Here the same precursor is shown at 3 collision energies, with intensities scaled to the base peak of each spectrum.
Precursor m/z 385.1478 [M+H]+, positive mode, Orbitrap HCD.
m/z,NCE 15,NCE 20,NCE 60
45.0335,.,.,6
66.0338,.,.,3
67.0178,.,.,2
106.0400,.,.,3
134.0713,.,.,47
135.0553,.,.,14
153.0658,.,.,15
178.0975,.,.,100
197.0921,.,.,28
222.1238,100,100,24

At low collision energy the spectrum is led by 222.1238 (C11H16N3O2+); at high energy, 178.0975 (C9H12N3O+) takes over.
MS2 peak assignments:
222.1238 C11H16N3O2+, 178.0975 C9H12N3O+, 153.0658 C7H9N2O2+, 135.0553 C7H7N2O+, 134.0713 C7H8N3+
What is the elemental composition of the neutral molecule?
C17H19F3N4O3
Give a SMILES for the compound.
FC(F)(F)c1cccnc1OCCNC(=O)c1n[nH]c2c1CC(C)OC2C
